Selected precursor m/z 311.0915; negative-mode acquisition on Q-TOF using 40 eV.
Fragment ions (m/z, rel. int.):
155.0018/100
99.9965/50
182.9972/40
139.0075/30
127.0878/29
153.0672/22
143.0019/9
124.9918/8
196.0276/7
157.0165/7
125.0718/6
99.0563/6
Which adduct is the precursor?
[M-H]-
Which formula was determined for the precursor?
C13H16ClN4O3-
Assign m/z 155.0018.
C6H4ClN2O-
Which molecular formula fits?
C13H17ClN4O3
Unsaturation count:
7
Contained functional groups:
amide; pyrrolidine; aryl chloride
Which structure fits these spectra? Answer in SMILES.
CNC(=O)C1CCCN1C(=O)CNC(=O)c1cc(Cl)c[nH]1
